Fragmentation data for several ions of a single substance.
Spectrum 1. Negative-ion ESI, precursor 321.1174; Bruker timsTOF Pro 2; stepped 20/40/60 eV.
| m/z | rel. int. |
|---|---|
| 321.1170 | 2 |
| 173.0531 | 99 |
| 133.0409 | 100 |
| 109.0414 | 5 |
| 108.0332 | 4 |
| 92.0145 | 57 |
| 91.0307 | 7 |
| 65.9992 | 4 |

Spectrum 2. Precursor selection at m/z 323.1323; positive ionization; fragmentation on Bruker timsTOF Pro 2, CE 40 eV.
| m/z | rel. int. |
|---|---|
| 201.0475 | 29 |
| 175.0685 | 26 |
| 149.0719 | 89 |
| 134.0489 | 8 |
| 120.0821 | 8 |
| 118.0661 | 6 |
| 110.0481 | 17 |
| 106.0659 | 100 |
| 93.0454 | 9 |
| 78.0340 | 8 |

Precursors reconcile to 322.1247 from 321.1174 as [M-H]-; 322.1250 from 323.1323 as [M+H]+.
{"formula": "C15H16F2N4O2", "fragments": "from the [M+H]+ precursor, 201.0475 C8H7F2N2O2+, 175.0685 C7H9F2N2O+, 78.0340 C5H4N+", "smiles": "CC(NC(=O)Nc1cccc(OCC(F)F)n1)c1cccnc1"}
